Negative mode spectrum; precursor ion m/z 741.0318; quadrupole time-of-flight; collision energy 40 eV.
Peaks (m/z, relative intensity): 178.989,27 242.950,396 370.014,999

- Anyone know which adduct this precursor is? [2M-H]-
- Predicted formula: C13H13ClF3NO4S
- Key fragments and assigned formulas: 242.950 C7H3ClF3O2S-
- Output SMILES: S(=O)(=O)(c1cc(Cl)cc(C(F)(F)F)c1)N1CCCCC1C(=O)O
- Record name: 1-[3-chloro-5-(trifluoromethyl)benzenesulfonyl]piperidine-2-carboxylic acid
